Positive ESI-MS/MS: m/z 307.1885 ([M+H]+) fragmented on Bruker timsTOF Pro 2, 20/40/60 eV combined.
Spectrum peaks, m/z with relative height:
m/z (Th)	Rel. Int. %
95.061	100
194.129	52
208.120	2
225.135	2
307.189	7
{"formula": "C14H22N6O2", "smiles": "CCn1c(C2CC(OC)CN2Cc2ccnn2C)n[nH]c1=O"}
